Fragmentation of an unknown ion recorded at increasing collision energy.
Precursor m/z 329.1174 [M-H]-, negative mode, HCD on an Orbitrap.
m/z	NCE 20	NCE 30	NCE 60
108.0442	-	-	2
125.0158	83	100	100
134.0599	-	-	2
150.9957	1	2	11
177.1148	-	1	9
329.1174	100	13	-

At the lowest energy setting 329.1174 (C17H18ClN4O-) is the base peak; at the highest, 125.0158 (C7H6Cl-) is.
Question: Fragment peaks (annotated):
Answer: 150.9957 C8H4ClO-, 125.0158 C7H6Cl-
Question: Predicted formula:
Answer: C17H19ClN4O
Question: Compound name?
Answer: 2-(4-CHLOROPHENYL)-N-[2-(PIPERIDIN-1-YL)PYRIMIDIN-5-YL]ACETAMIDE
Question: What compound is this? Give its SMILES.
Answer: O=C(Cc1ccc(Cl)cc1)Nc1cnc(N2CCCCC2)nc1
